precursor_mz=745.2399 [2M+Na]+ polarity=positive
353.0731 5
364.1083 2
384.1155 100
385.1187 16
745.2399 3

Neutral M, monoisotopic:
361.1249
Deduce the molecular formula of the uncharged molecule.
C15H18F3N3O4
Which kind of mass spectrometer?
Bruker timsTOF Pro 2
Energy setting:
stepped 20/40/60 eV
Collision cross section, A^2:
254.6
